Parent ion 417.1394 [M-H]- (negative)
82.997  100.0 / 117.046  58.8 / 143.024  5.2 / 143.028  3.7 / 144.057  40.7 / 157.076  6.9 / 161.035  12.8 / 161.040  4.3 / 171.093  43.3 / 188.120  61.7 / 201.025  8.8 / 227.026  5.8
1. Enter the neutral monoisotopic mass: 418.1463
2. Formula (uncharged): C23H22N4O2S
3. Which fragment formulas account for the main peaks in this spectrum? 188.120 C11H14N3-, 171.093 C11H11N2-, 161.035 C8H5N2O2-, 144.057 C8H6N3-, 143.024 C8H3N2O-, 117.046 C7H5N2-, 82.997 C4H3S-
4. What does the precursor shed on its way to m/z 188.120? C12H7NO2S
5. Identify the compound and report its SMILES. CC(C)C(NC(=O)c1ccc(NC(=O)c2cccs2)cc1)c1nc2ccccc2[nH]1
6. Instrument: Bruker timsTOF Pro 2
7. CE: 60 eV
8. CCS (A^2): 216.0
